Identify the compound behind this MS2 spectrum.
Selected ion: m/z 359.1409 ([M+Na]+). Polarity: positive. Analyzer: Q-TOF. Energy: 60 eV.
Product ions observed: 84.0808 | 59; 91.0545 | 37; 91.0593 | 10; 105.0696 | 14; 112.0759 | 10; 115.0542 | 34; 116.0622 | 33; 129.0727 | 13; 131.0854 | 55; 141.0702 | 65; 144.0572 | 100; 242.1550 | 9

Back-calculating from [M+Na]+, 359.1409 - 22.9892 yields a neutral mass of 336.1517 Da.
Taking C17H24N2O3S from the 50 candidates at 10 ppm (+2.7 ppm error, RDBE 7).
Peak-by-peak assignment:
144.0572 C10H8O+, loss of C7H16N2NaO2S
141.0702 C11H9+, loss of C6H15N2NaO3S
131.0854 C10H11+, loss of C7H13N2NaO3S
91.0545 C7H7+, loss of C10H17N2NaO3S; benzyl/tropylium
84.0808 C5H10N+, loss of C12H14NNaO3S
Possible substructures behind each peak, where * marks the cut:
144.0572 *C(=O)C1CC1c1ccccc1*
131.0854 *C1CC1c1ccccc1C
91.0545 *c1ccccc1C
84.0808 *CC1CCCN1*
These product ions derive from CNS(=O)(=O)CC1CCCN1C(=O)C1CC1c1ccccc1C, molecular formula C17H24N2O3S.
